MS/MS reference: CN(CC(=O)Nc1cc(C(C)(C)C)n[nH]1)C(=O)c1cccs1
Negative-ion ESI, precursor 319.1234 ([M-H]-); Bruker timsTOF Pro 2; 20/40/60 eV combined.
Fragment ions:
Tall (over 30%) | 138.104 [C7H12N3-] 164.083 [C8H10N3O-] 220.096 [C10H12N4O2-] 235.120 [C11H15N4O2-] 319.124 [C15H19N4O2S-]
Medium (5 to 30%) | 82.996 [C4H3S-] 136.994 148.052 [C7H6N3O-] 149.059
Short (up to 5%) | 122.073 [C6H8N3-] 154.033 [C7H8NOS-] 164.988
Ion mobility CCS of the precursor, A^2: 183.7
